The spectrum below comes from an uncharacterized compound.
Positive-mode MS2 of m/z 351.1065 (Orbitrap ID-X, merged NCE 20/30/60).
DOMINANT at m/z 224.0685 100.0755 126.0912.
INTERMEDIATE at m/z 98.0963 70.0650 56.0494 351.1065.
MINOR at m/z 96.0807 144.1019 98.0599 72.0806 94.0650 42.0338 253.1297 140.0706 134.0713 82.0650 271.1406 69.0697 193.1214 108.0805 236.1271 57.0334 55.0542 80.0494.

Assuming [M+H]+, what neutral mass results? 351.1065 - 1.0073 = 350.0992 Da.
56 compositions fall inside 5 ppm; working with C11H19N4O7P (+0.3 ppm; RDBE 5).
Working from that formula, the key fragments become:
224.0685 C7H15NO5P+, loss of C4H5N3O2
126.0912 C7H12NO+, loss of C4H8N3O6P
100.0755 C5H10NO+, loss of C6H10N3O6P; methylene-morpholinium
98.0963 C6H12N+, loss of C5H8N3O7P
96.0807 C6H10N+, loss of C5H10N3O7P
70.0650 C4H8N+, loss of C7H12N3O7P
56.0494 C3H6N+, loss of C8H14N3O7P
Bond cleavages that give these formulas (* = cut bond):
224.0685 *CC(CN1CCOCC1)OP(=O)(O)O
126.0912 *CC(*)CN1CCOCC1
100.0755 *CN1CCOCC1
So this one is Dextrorotation nimorazole phosphate ester, C11H19N4O7P, with SMILES Cc1ncc([N+](=O)[O-])n1CC(CN1CCOCC1)OP(=O)(O)O.
